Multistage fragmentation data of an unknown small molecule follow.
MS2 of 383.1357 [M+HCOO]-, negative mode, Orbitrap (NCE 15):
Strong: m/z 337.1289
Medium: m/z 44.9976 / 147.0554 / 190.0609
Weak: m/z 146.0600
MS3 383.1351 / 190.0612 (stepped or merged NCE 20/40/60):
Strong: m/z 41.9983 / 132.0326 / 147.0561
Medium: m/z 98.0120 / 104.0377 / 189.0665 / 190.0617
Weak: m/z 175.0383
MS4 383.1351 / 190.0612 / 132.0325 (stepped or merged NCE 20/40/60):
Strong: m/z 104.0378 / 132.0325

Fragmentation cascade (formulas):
C19H19N4O5-, minus C10H11NO3 gives C9H8N3O2-, minus C2H4NO gives C7H4N2O-
formula: C18H18N4O3
smiles: COc1ccn2ncc(C(=O)NC(Cc3ccccc3)C(N)=O)c2c1
